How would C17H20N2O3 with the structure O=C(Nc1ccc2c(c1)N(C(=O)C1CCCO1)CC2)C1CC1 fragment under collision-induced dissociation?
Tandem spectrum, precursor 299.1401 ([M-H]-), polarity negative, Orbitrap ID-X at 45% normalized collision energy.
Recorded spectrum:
299.1396 / 32 C17H19N2O3- | 231.1132 / 26 C13H15N2O2- | 201.1026 / 100 C12H13N2O- | 200.0946 / 9 C12H12N2O- | 199.0868 / 28 C12H11N2O- | 133.0764 / 37 C8H9N2-
